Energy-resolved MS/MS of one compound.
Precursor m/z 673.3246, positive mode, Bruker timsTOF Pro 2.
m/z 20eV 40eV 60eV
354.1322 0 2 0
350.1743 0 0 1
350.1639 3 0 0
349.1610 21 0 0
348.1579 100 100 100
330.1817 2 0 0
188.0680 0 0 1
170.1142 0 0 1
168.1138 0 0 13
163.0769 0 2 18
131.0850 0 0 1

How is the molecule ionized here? [2M+Na]+. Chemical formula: C20H23NO3. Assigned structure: COc1ccc(CC(=O)NC2(c3ccccc3)CCOCC2)cc1.
